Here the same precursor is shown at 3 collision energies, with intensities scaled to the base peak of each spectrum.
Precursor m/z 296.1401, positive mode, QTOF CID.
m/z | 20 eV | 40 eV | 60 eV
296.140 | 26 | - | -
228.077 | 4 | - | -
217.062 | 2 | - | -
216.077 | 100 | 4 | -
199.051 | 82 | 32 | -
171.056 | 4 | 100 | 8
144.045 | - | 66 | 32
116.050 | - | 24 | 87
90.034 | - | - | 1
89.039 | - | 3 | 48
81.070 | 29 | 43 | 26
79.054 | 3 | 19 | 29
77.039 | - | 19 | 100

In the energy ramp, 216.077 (C11H10N3O2+) starts as the base peak and 77.039 (C6H5+) ends as it.
How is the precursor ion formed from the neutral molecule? [M+H-H2O]+
Assigned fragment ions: 216.077 C11H10N3O2+; 199.051 C11H7N2O2+; 171.056 C10H7N2O+; 81.070 C6H9+; 79.054 C6H7+; 77.039 C6H5+
Best-fit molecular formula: C17H19N3O3
Annotated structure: O=C(NCC1(O)CCCC1)c1cnc(Oc2ccccc2)cn1
Substance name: N-[(1-hydroxycyclopentyl)methyl]-5-phenoxypyrazine-2-carboxamide
